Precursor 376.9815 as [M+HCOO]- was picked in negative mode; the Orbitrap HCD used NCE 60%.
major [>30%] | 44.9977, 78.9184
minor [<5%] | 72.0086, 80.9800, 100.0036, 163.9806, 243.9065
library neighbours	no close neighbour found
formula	C11H13BrN2O3S
diagnostic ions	78.9184 = bromide
smiles	Brc1cc(C(=O)NCC(=O)N2CCOCC2)cs1
